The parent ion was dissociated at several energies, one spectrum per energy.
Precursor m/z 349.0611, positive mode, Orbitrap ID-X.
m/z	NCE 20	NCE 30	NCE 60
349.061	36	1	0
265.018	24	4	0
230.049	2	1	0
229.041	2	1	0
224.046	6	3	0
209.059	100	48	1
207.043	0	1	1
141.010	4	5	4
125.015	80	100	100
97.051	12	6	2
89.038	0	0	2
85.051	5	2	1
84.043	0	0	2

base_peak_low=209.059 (C9H10ClN4+); base_peak_high=125.015 (C7H6Cl+)
Question: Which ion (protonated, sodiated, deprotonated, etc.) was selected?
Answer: [M+H]+
Question: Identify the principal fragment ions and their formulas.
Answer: 265.018 C14H11Cl2O+, 209.059 C9H10ClN4+, 125.015 C7H6Cl+, 97.051 C3H5N4+
Question: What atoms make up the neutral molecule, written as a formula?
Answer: C16H14Cl2N4O
Question: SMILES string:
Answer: Clc1ccc(OCc2ccccc2Cl)c(CNc2ncn[nH]2)c1
